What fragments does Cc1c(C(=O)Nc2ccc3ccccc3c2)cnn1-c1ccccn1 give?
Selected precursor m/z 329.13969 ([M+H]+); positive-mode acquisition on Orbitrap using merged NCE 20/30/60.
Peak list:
mz,intensity
78.03377,2
96.04394,23
131.06000,3
145.03931,13
160.08672,3
186.06604,100
329.13924,42
